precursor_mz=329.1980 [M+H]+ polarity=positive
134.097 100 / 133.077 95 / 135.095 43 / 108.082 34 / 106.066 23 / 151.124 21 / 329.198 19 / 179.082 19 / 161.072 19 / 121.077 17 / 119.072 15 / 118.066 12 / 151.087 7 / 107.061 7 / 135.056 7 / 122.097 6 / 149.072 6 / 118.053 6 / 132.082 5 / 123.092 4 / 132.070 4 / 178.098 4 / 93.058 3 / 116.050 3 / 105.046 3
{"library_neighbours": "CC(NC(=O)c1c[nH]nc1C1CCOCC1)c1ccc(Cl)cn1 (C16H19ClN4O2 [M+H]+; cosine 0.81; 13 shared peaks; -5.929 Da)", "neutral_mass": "328.1899", "formula": "C18H24N4O2", "smiles": "CCc1cnccc1C(C)NC(=O)c1c[nH]nc1C1CCOCC1", "instrument": "Bruker timsTOF Pro 2", "collision_energy": "40 eV", "ccs": "188.3"}
